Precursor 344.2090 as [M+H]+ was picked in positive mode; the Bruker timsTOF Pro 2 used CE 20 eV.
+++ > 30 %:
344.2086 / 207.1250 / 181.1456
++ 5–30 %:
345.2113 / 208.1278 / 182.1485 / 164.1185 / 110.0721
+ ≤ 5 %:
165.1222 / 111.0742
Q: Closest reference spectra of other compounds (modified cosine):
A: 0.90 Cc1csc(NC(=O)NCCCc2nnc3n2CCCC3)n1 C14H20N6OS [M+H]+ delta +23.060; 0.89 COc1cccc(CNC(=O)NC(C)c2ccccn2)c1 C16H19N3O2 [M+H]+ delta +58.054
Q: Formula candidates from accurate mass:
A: C13H28F3N5S (-0.1 ppm), C12H31Cl2N7 (-0.2 ppm), C18H25N5O2 (+2.6 ppm), C14H30FNO7 (+3.2 ppm), C15H26F5N3 (-8.6 ppm); 28 CHNOPSFCl formulas within 10 ppm
Q: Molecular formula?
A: C18H25N5O2
Q: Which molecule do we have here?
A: 3-(2-methyl-1-{5H,6H,7H-pyrrolo[2,1-c][1,2,4]triazol-3-yl}propyl)-1-(2-phenoxyethyl)urea
Q: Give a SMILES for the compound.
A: CC(C)C(NC(=O)NCCOc1ccccc1)c1nnc2n1CCC2
